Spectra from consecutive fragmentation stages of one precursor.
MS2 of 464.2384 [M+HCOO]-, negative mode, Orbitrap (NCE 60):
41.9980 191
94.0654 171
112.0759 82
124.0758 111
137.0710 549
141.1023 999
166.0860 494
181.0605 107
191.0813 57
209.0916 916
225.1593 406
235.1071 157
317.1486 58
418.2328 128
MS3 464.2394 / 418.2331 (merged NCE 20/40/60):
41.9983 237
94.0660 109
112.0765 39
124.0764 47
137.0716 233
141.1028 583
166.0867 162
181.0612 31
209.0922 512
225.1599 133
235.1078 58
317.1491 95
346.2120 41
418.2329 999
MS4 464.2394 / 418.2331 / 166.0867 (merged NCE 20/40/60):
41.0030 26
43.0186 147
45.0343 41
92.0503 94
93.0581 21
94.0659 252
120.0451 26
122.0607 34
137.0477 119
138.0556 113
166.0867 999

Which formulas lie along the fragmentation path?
C23H34N3O7-, minus CH2O2 gives C22H32N3O5-, minus C13H20N2O3 gives C9H12NO2-
Anyone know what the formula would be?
C22H33N3O5
Candidate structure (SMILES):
CCOC(=O)c1c(C)[nH]c(C(=O)N2CCC(CC(=O)NCC3CCCO3)CC2)c1C
